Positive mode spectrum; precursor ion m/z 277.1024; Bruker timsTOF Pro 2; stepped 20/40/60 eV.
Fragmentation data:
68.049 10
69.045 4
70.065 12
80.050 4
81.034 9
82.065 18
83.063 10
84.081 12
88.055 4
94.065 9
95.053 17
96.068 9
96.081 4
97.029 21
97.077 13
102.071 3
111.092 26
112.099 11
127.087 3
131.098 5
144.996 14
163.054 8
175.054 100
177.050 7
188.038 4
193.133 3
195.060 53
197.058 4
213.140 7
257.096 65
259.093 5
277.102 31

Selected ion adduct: [M+H]+. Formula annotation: C11H17FN2O3S. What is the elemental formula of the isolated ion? C11H18FN2O3S+. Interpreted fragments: 257.096 C11H17N2O3S+, 195.060 C6H12FN2O2S+, 175.054 C6H11N2O2S+, 111.092 C6H11N2+, 82.065 C5H8N+. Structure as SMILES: Cc1ccc(S(=O)(=O)N2CCNCC(C)(F)C2)o1. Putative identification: 6-fluoro-6-methyl-1-[(5-methylfuran-2-yl)sulfonyl]-1,4-diazepane.
